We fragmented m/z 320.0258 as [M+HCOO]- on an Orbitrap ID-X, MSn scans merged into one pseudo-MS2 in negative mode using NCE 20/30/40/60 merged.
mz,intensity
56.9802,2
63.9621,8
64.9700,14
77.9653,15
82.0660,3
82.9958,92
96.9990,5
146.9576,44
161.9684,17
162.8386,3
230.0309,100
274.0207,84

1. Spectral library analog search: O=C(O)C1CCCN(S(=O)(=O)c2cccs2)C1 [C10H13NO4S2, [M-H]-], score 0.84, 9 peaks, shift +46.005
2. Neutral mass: 275.0286
3. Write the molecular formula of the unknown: C10H13NO4S2
4. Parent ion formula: C11H14NO6S2-
5. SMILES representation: O=C(O)C1CCN(S(=O)(=O)c2cccs2)CC1
